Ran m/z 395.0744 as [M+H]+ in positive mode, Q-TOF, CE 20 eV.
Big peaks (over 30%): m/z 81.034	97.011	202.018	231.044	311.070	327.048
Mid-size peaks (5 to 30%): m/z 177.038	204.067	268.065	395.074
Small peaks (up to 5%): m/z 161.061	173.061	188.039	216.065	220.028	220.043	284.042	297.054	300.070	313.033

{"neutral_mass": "394.0657", "formula": "C17H18N2O5S2", "fragments": "327.048 C13H15N2O4S2+; 313.033 C12H13N2O4S2+; 311.070 C13H15N2O5S+; 204.067 C11H10NO3+; 202.018 C7H8NO4S+; 177.038 C10H9OS+; 97.011 C5H5S+; 81.034 C5H5O+", "smiles": "CS(=O)(=O)NCc1ccc(C(=O)N(Cc2ccco2)Cc2cccs2)o1"}
